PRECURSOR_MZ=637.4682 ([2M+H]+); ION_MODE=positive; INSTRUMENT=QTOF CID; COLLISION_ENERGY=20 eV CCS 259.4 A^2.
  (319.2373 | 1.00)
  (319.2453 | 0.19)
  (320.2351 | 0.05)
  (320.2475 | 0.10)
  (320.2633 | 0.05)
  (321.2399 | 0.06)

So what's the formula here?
C19H30N2O2
